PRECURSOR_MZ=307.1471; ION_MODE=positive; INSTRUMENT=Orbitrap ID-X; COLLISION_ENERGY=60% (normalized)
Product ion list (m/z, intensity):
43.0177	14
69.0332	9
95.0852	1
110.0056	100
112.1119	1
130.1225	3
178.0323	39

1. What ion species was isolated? [M+H]+
2. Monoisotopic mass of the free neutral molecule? 306.1402
3. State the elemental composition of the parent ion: C16H23N2O2S+
4. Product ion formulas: 178.0323 C9H8NOS+; 69.0332 C4H5O+; 43.0177 C2H3O+
5. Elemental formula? C16H22N2O2S
6. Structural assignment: Cc1oc(-c2cccs2)nc1CN1CCCC(CCO)C1
